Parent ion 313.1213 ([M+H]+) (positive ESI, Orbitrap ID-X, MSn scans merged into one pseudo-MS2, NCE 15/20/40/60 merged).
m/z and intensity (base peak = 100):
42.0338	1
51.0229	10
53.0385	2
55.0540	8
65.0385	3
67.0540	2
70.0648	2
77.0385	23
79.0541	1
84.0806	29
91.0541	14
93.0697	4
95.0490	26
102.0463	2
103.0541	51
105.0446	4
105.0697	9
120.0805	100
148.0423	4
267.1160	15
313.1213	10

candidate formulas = C14H20N2O4S (-1.1 ppm), C14H17F5O2 (-2.7 ppm), C16H21ClO4 (+3.8 ppm), C7H17F5N6S (-4.9 ppm); 25 CHNOPSFCl formulas within 5 ppm
formula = C14H20N2O4S
rdbe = 6
name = (2R)-2-{[(2-methylpyrrolidin-1-yl)sulfonyl]amino}-3-phenylpropanoic acid
smiles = CC1CCCN1S(=O)(=O)NC(Cc1ccccc1)C(=O)O
